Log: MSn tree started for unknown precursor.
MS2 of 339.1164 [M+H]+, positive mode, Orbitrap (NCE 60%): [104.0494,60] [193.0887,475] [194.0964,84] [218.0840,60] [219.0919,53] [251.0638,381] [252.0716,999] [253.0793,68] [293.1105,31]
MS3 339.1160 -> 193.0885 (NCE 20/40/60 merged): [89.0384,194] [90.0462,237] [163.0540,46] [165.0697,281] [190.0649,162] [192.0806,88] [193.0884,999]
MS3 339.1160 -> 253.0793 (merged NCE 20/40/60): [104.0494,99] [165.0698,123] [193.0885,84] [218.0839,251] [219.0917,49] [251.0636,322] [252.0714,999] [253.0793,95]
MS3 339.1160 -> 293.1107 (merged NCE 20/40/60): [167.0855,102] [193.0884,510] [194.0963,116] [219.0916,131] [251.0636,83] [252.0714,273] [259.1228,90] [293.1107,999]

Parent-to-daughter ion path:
C19H19N2O2S+ -(C4H6O2)-> C15H13N2S+
C19H19N2O2S+ -(CH2O2)-> C18H17N2S+
Q: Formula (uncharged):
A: C19H18N2O2S
Q: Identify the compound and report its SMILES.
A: CCC(Sc1nc(-c2ccccc2)c(-c2ccccc2)[nH]1)C(=O)O
Q: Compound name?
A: 2-[(4,5-diphenyl-1H-imidazol-2-yl)sulfanyl]butanoic acid
